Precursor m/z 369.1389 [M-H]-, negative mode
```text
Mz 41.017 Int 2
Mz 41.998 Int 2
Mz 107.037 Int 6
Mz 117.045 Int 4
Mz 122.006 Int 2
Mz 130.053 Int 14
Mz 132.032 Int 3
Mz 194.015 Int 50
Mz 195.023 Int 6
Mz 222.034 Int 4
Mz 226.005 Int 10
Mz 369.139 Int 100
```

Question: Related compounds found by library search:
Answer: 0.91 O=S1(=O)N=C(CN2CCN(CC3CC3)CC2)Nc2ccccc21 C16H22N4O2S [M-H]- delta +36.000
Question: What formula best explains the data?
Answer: C19H22N4O2S
Question: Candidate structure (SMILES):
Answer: Cc1ccccc1N1CCN(CC2=NS(=O)(=O)c3ccccc3N2)CC1
Question: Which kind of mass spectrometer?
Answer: Orbitrap ID-X
Question: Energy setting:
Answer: NCE 20/60 merged
